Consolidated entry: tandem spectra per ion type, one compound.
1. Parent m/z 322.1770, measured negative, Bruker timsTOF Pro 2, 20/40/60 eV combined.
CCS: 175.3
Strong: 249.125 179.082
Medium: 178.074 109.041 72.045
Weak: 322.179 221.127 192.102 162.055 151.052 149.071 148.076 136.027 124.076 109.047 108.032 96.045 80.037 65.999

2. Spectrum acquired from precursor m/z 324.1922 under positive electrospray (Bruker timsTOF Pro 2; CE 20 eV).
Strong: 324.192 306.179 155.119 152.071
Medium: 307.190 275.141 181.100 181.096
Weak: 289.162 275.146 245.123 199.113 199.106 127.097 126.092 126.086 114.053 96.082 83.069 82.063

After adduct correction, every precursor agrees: 323.1843 from 322.1770 as [M-H]-; 323.1849 from 324.1922 as [M+H]+.
Neutral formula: C16H25N3O4. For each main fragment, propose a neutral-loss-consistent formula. from the [M-H]- precursor, 249.125 C13H17N2O3-, 179.082 C9H11N2O2-, 178.074 C9H10N2O2-, 109.041 C5H5N2O-, 72.045 C3H6NO-. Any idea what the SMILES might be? CNC(=O)CC1(O)CCCN(C(=O)c2c(C)noc2C(C)C)C1.
